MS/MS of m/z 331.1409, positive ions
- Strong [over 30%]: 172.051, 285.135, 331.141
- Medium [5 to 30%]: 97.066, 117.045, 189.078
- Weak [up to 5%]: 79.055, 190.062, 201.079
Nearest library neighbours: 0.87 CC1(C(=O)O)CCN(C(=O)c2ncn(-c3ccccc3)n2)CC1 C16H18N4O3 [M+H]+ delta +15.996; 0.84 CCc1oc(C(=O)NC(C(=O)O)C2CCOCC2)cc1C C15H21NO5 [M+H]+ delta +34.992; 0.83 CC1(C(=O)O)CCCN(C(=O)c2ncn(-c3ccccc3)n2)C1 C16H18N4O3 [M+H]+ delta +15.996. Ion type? [M+H]+. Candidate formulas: C13H19FN4O5 (-1.0 ppm), C16H18N4O4 (+2.5 ppm), C11H18F4N4O3 (+6.4 ppm), C13H24F2O5S (+7.2 ppm); 56 CHNOPSFCl formulas within 10 ppm. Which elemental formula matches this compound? C16H18N4O4. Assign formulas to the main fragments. 285.135 C15H17N4O2+, 189.078 C9H9N4O+, 172.051 C9H6N3O+. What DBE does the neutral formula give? 10. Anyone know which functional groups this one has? carboxylic acid; amide; benzene ring. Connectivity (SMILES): O=C(NC(C(=O)O)C1CCCOC1)c1ncn(-c2ccccc2)n1. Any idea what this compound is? 2-(oxan-3-yl)-2-[(1-phenyl-1H-1,2,4-triazol-3-yl)formamido]acetic acid. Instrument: Bruker timsTOF Pro 2. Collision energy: stepped 20/40/60 eV. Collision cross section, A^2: 175.9.
